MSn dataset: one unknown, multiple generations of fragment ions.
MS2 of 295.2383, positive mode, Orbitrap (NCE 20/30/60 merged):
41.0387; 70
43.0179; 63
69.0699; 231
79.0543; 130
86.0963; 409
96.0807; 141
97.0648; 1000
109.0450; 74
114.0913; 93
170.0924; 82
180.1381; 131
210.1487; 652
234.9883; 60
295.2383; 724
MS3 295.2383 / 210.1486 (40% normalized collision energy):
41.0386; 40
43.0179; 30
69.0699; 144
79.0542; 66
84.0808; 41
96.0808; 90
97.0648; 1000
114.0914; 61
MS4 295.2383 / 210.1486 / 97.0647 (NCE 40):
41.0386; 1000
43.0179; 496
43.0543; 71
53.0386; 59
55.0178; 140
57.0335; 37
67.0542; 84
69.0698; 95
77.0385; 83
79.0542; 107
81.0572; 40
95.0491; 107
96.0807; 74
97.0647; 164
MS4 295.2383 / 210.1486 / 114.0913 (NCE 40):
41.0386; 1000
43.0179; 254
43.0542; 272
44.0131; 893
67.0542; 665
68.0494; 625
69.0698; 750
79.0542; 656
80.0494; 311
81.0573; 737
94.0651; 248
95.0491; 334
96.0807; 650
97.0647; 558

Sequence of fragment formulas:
C17H31N2O2+, minus C5H11N gives C12H20NO2+, minus C6H11NO gives C6H9O+
C17H31N2O2+, minus C5H11N gives C12H20NO2+, minus C6H8O gives C6H12NO+
adduct	[M+H]+
formula	C17H30N2O2
smiles	CC1(C)CC1C(=O)NCC1(N2CCCCC2)CCOCC1
